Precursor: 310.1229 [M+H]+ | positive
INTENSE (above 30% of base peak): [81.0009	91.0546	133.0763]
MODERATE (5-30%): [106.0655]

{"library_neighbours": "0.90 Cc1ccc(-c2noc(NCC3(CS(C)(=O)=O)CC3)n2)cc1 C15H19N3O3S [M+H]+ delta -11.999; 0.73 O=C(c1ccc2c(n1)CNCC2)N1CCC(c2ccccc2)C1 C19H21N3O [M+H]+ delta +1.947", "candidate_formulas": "C14H19N3O3S (+2.9 ppm), C9H20ClN7OS (+5.7 ppm), C7H19F3N5O3P (-6.9 ppm), C9H17F2N7OS (-8.8 ppm); 37 CHNOPSFCl formulas within 10 ppm", "formula": "C14H19N3O3S", "fragments": "133.0763 C8H9N2+, 91.0546 C7H7+, 81.0009 CH5O2S+", "rdbe": "7", "groups": "sulfone, benzene ring", "smiles": "Cc1ccc(-c2noc(NC(C)CCS(C)(=O)=O)n2)cc1", "name": "N-(4-methanesulfonylbutan-2-yl)-3-(4-methylphenyl)-1,2,4-oxadiazol-5-amine", "instrument": "Bruker timsTOF Pro 2", "collision_energy": "40 eV", "ccs": "244.1"}
